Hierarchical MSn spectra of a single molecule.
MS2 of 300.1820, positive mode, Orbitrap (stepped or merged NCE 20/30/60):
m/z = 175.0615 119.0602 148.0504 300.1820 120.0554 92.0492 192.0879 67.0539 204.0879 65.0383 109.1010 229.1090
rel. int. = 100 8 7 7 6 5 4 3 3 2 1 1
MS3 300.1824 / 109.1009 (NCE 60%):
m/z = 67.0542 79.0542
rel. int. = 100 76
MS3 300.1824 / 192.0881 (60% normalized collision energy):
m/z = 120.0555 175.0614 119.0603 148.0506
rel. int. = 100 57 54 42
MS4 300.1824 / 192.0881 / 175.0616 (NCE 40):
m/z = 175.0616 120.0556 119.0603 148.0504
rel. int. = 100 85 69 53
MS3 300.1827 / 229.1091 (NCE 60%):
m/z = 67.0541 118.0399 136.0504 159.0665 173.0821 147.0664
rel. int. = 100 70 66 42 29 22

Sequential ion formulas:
C16H22N5O+, minus C8H9N5O gives C8H13+
C16H22N5O+, minus C8H12 gives C8H10N5O+, minus H3N gives C8H7N4O+
C16H22N5O+, minus C4H9N gives C12H13N4O+
adduct: [M+H]+
formula: C16H21N5O
smiles: Cn1ccc(-c2[nH]ncc2C(=O)NC2CC23CCCCC3)n1
